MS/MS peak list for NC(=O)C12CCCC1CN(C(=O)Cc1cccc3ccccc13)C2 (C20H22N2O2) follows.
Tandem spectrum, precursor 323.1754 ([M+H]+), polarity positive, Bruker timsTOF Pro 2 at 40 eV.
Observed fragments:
81.070 | 5%
110.097 | 86%
138.092 | 15%
141.070 | 100%
155.118 | 9%
278.155 | 10%
